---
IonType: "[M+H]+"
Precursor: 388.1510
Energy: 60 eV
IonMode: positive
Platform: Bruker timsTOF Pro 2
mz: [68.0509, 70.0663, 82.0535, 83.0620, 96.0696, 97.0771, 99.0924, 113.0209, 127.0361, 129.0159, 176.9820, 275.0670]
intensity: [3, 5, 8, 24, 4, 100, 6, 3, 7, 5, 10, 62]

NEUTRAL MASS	387.1428
PRECURSOR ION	C17H24F2N3O3S+
FRAGMENTS	275.0670 C11H13F2N2O2S+; 176.9820 C6H3F2O2S+; 99.0924 C5H11N2+; 97.0771 C5H9N2+; 96.0696 C5H8N2+; 83.0620 C4H7N2+; 82.0535 C4H6N2+; 70.0663 C4H8N+
FORMULA	C17H23F2N3O3S
RDBE	7
GROUPS	amide, tertiary amine, sulfonamide, benzene ring, piperidine, piperazine, aryl fluoride
SMILES	O=C(CN1CCN(S(=O)(=O)c2ccc(F)cc2F)CC1)N1CCCCC1
NAME	2-[4-(2,4-difluorobenzenesulfonyl)piperazin-1-yl]-1-(piperidin-1-yl)ethan-1-one
